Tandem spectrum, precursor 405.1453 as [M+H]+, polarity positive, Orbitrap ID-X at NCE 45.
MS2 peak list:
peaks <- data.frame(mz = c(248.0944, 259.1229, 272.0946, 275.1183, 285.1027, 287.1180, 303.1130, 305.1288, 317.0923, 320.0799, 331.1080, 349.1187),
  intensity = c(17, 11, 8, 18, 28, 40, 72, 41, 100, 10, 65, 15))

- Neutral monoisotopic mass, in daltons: 404.1372
- State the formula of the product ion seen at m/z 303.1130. C19H15N2O2+
- What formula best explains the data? C23H20N2O5
- DBE: 15
- Which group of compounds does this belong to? Camptothecins
- Groups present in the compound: ester, lactone, benzene ring, pyridine
- Top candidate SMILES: CCC(=O)OC1(CC)C(=O)OCc2c1cc1n(c2=O)Cc2cc3ccccc3nc2-1
- Compound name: Camptothecin-20-O-propionate
